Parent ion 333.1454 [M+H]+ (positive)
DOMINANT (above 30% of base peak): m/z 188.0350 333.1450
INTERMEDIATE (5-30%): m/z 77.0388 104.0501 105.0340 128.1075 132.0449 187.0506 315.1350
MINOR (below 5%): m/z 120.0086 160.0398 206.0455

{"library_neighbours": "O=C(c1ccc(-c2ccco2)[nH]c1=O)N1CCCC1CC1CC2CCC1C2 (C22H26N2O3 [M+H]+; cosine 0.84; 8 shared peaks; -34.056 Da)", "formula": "C17H20N2O5", "fragments": "315.1350 C17H19N2O4+, 188.0350 C10H6NO3+, 132.0449 C8H6NO+, 128.1075 C7H14NO+, 104.0501 C7H6N+", "smiles": "O=C(NCC1(CCO)CCOC1)c1ccc(-c2ccco2)[nH]c1=O", "instrument": "Bruker timsTOF Pro 2", "collision_energy": "stepped 20/40/60 eV", "ccs": "176.4"}
